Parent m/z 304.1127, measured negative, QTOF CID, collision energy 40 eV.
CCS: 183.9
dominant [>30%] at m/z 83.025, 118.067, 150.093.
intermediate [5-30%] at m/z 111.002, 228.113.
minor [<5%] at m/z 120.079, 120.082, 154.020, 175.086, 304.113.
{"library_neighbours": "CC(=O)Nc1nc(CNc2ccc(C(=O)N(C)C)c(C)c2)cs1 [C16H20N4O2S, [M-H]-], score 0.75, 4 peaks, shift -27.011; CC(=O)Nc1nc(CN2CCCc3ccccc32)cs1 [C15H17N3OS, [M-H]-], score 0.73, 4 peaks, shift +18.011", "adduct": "[M-H]-", "neutral_mass": "305.1198", "candidate_formulas": "C15H19N3O2S (+0.6 ppm), C8H19N9S2 (-1.7 ppm), C9H19ClF3N5O (-10.0 ppm); 40 CHNOPSFCl formulas within 10 ppm", "formula": "C15H19N3O2S", "fragments": "154.020 C6H6N2OS-; 150.093 C9H12NO-; 120.082 C8H10N-; 118.067 C8H8N-; 111.002 C4H3N2S-", "rdbe": "8", "smiles": "COC(C)c1cccc(NCc2csc(NC(C)=O)n2)c1"}
